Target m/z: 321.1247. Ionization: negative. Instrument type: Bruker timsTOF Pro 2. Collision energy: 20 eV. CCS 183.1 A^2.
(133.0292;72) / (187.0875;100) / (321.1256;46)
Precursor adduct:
[M-H]-
What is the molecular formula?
C19H18N2O3
Assign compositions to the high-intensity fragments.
187.0875 C11H11N2O-, 133.0292 C8H5O2-
2D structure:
c1(-c2nc(C)co2)ccc(C)c(NC(=O)Cc2ccccc2O)c1
